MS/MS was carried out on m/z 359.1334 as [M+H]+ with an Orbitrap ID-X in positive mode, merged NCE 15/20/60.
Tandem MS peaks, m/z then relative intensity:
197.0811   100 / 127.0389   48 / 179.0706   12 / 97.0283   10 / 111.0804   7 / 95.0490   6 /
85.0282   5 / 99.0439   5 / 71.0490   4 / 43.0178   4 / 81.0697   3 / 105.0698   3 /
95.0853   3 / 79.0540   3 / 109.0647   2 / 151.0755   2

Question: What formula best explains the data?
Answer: C16H22O9
Question: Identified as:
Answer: Sweroside
Question: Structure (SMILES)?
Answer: O(C1OC(CO)C(O)C(O)C1O)C1OC=C2C(=O)OCCC2C1C=C
